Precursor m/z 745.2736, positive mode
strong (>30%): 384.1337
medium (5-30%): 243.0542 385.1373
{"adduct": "[2M+Na]+", "formula": "C18H20FN3O4", "rdbe": "10", "smiles": "O=C(O)CN(C(=O)Cc1ccn(-c2ccc(F)cc2)n1)C1CCOCC1", "instrument": "Bruker timsTOF Pro 2", "collision_energy": "40 eV", "ccs": "251.3"}
